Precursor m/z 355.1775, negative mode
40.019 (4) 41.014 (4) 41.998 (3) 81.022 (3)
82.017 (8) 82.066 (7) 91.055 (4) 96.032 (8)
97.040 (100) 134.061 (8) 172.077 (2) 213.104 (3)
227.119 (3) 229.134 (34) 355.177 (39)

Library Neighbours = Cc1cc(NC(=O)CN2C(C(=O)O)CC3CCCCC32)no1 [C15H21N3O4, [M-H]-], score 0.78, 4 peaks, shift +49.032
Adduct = [M-H]-
Candidate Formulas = C19H24N4O3 (-0.2 ppm), C15H28F3N2O2P (+2.0 ppm), C12H24N10OS (-2.1 ppm); 26 CHNOPSFCl formulas within 5 ppm
Formula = C19H24N4O3
Fragments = 229.134 C14H17N2O-; 134.061 C8H8NO-; 97.040 C4H5N2O-; 96.032 C4H4N2O-; 91.055 C7H7-; 82.066 C5H8N-; 82.017 C3H2N2O-; 40.019 C2H2N-
Diagnostic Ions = 41.998 = cyanate
Smiles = Cc1cc(NC(=O)CN2CCC(NC(=O)c3ccccc3C)CC2)no1
Instrument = Orbitrap ID-X, MSn scans merged into one pseudo-MS2
Collision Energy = merged NCE 20/30/40/60
